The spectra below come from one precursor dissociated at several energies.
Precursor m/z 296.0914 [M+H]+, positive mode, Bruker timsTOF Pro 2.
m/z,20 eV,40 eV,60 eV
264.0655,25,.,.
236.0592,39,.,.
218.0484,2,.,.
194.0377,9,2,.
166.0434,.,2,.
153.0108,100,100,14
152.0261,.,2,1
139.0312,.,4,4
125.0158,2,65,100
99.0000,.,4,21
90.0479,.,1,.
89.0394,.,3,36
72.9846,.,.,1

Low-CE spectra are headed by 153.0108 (C8H6ClO+); high-CE spectra are headed by 125.0158 (C7H6Cl+).
{"fragments": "264.0655 C11H11ClN5O+; 153.0108 C8H6ClO+; 125.0158 C7H6Cl+; 89.0394 C7H5+", "formula": "C12H14ClN5O2", "smiles": "COCC(NC(=O)c1ccc(C)c(Cl)c1)c1nnn[nH]1"}
